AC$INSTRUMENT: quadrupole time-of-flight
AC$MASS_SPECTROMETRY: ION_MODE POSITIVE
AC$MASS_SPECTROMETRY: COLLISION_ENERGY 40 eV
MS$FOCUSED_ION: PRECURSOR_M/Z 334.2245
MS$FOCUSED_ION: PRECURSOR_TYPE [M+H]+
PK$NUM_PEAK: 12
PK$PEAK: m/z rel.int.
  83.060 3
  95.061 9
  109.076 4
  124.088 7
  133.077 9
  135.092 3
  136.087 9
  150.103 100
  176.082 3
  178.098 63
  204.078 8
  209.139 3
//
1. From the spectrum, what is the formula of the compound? C17H27N5O2
2. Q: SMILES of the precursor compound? O=C1CCC(NC(=O)NC2CCCCC2)C(c2ccnn2C)N1C
3. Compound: 1-cyclohexyl-3-[(2R,3R)-1-methyl-2-(1-methyl-1H-pyrazol-5-yl)-6-oxopiperidin-3-yl]urea
